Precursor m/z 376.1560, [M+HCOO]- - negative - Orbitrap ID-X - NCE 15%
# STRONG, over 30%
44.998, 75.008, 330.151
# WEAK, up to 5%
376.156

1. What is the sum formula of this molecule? C19H22FNO3
2. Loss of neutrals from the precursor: CH2O2 (formic acid from the adduct) to 330.151
3. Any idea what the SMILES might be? c1(OCC(=O)NCC(C)(O)CCc2ccccc2)ccc(F)cc1
